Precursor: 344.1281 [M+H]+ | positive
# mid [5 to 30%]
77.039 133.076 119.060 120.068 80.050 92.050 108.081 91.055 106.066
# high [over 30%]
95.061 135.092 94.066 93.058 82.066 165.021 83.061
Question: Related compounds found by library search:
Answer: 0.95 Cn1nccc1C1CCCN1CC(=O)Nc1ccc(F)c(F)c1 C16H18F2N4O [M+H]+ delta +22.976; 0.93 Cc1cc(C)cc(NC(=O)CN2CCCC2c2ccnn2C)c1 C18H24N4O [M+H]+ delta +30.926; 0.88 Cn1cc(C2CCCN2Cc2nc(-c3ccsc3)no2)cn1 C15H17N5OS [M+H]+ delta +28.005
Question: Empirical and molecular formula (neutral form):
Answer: C17H18ClN5O
Question: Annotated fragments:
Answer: 135.092 C8H11N2+, 95.061 C5H7N2+, 94.066 C6H8N+
Question: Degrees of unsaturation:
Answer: 11
Question: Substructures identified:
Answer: amide; tertiary amine; nitrile; benzene ring; pyrrolidine; pyrazole; aryl chloride
Question: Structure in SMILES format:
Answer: Cn1nccc1C1CCCN1CC(=O)Nc1ccc(C#N)c(Cl)c1
Question: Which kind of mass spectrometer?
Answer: Bruker timsTOF Pro 2
Question: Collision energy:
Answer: 60 eV
Question: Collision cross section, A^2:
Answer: 186.1
